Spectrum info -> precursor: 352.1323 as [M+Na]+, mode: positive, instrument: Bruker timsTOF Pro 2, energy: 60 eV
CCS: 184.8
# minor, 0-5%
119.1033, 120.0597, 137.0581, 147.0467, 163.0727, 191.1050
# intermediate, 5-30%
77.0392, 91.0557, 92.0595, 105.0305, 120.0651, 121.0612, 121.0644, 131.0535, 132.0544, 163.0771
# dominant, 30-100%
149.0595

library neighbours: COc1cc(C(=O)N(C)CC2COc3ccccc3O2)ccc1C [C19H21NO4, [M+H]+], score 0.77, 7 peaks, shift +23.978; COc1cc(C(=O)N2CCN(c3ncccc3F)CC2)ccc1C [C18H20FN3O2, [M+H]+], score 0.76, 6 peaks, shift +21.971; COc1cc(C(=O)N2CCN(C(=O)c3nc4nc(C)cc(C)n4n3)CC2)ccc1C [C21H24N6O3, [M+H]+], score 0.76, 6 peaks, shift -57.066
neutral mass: 329.1427
formula: C19H20FNO3
fragments: 149.0595 C9H9O2+; 132.0544 C7H9NaO+; 121.0644 C8H9O+; 105.0305 C5H6NaO+
rdbe: 10
smiles: CC(C)C(NC(=O)c1ccccc1F)c1ccc2c(c1)OCCO2
